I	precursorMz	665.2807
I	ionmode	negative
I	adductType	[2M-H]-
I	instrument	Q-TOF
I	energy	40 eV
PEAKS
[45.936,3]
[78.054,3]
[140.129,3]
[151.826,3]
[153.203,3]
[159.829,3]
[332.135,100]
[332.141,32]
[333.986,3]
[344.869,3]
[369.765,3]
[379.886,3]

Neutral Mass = 333.1437
Formula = C15H19N5O4
Groups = ester, amide, methoxy, urea, benzene ring, pyrazole
Name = methyl 5-[(2R)-2-(carbamoylamino)pentanamido]-1H-indazole-3-carboxylate
Smiles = CCCC(NC(N)=O)C(=O)Nc1ccc2[nH]nc(C(=O)OC)c2c1
